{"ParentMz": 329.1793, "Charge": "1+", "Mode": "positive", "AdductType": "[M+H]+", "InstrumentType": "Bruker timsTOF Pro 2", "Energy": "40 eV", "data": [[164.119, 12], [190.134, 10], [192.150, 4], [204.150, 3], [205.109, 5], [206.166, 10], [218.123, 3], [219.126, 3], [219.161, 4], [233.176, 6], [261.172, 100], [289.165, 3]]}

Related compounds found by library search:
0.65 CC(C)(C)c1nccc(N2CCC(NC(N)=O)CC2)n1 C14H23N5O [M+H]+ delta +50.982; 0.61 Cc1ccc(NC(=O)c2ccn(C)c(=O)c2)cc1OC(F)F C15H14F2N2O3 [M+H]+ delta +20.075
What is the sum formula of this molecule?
C15H22F2N4O2
Give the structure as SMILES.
O=C(COC(F)F)N1CCCC(c2nnc3n2CCCCC3)C1
